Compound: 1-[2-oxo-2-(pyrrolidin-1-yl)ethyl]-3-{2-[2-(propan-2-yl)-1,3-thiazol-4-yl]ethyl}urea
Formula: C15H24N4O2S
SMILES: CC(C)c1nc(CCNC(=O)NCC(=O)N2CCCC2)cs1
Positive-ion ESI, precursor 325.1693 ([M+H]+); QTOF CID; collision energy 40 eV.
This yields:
ions = [(154.0691,100,"C8H12NS+"),(197.0749,100,"C9H13N2OS+"),(129.1026,59,"C6H13N2O+"),(155.0794,37),(72.0811,33,"C4H10N+"),(139.0456,17,"C7H9NS+"),(142.0690,10,"C7H12NS+"),(156.0718,9,"C7H12N2S+"),(101.0350,8,"C3H5N2O2+"),(199.0718,7),(98.0605,6,"C5H8NO+"),(113.0348,6,"C4H5N2O2+")]
CCS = 178.7
